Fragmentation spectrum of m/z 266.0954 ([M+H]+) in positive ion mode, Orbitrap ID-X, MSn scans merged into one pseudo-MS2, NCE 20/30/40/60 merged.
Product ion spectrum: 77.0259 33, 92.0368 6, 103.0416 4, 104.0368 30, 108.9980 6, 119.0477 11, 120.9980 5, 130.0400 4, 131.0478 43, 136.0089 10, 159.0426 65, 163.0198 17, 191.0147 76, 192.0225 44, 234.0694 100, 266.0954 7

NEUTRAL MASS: 265.0885
FRAGMENTS: 234.0694 C11H12N3OS+, 192.0225 C8H6N3OS+, 191.0147 C8H5N3OS+, 163.0198 C7H5N3S+, 159.0426 C8H5N3O+, 131.0478 C7H5N3+, 130.0400 C7H4N3+
FORMULA: C12H15N3O2S
RDBE: 7
NAME: albendazole
SMILES: CCCSc1ccc2nc(NC(=O)OC)[nH]c2c1
